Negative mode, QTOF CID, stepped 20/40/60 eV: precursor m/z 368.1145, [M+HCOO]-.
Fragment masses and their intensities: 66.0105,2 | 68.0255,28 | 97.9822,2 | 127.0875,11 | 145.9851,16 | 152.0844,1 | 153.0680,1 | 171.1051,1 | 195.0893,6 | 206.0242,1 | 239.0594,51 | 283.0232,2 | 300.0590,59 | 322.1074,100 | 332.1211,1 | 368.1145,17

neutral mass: 323.1149
precursor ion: C15H19ClN5O4-
formula: C14H18ClN5O2
smiles: Cn1cc(Cl)cc1C(=O)N1CCCC(O)(Cn2ccnn2)C1
